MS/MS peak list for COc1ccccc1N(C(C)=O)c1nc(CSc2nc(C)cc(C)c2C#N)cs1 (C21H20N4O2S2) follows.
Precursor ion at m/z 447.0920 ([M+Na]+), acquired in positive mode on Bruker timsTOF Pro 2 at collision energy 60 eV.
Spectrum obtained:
79.0551 5 | 107.0502 6 | 157.0689 4 | 171.0566 8 | 186.0748 5 | 186.0793 4 | 188.0194 4 | 188.0354 7 | 188.0429 10 | 204.0352 100 | 219.0591 21.
CCS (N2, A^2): 200.3
